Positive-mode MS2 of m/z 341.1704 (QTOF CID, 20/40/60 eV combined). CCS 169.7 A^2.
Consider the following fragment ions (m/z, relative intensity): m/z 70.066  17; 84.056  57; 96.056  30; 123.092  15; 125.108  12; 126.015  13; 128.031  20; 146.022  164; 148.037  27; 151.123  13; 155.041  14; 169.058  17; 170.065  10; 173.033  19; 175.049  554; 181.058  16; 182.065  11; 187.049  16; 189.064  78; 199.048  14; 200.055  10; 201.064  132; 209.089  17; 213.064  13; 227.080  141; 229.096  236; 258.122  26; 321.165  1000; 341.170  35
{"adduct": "[M+H]+", "formula": "C15H19F3N6", "groups": "secondary amine, aniline nitrogen, pyridine, piperidine, trifluoromethyl", "smiles": "Cn1nncc1CNC1CCN(c2ccc(C(F)(F)F)cn2)CC1"}
